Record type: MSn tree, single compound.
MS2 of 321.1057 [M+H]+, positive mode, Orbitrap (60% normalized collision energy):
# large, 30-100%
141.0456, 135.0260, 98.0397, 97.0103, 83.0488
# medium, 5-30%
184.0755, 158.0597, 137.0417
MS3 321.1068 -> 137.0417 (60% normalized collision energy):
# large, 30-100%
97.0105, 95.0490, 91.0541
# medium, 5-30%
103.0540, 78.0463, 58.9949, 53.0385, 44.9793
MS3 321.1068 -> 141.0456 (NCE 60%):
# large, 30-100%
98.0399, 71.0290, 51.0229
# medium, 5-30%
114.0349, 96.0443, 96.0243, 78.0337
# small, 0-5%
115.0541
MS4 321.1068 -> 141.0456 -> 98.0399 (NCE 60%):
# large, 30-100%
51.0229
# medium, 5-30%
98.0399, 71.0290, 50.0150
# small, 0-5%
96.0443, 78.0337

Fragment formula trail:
C16H18FN2O2S+ -(C8H9FN2O2)-> C8H9S+
C16H18FN2O2S+ -(C10H12OS)-> C6H6FN2O+ -(CHNO)-> C5H5FN+
Formula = C16H17FN2O2S
Smiles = C(=O)(NC(c1cccs1)C1CCOCC1)c1cncc(F)c1
